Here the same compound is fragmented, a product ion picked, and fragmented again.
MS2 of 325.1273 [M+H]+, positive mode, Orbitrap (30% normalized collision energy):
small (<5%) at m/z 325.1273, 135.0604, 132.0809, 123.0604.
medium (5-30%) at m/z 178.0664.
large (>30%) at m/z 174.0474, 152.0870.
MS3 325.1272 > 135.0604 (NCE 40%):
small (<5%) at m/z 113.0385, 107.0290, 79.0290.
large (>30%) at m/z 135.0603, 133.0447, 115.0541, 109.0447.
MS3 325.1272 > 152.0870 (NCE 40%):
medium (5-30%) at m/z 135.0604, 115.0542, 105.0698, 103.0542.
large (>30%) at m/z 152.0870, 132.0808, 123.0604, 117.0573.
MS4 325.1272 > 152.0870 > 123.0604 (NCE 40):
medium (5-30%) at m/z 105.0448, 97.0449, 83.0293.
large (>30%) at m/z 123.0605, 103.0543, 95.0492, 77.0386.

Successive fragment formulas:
C15H16F3N4O+ -(C6H8F2N4O)-> C9H8F+
C15H16F3N4O+ -(C6H5F2N3O)-> C9H11FN+ -(CH3N)-> C8H8F+
Q: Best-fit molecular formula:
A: C15H15F3N4O
Q: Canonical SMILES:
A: O=C(Nc1ccn(CC(F)F)n1)N1CCc2cc(F)ccc2C1
